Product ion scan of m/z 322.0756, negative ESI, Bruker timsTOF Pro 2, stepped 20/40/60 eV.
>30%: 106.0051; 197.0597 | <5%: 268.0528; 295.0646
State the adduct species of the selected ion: [M-H]-. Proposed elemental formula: C18H14ClN3O. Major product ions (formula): 197.0597 C11H7N3O-, 106.0051 C4N3O-. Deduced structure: N#Cc1nc(Cc2ccccc2)oc1NCc1ccccc1Cl.
